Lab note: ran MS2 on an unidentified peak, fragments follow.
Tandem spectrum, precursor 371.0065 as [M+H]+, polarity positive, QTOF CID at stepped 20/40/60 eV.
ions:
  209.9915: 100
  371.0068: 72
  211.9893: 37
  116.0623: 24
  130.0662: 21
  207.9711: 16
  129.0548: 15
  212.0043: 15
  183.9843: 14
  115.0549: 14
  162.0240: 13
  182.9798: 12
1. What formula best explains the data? C14H15BrN2O3S
2. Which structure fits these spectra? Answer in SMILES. Cc1noc(C)c1S(=O)(=O)N1CCc2cc(Br)ccc2C1
